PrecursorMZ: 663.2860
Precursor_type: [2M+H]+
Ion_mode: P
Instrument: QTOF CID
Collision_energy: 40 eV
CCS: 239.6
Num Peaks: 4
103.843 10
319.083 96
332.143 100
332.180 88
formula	C16H20F3NO3
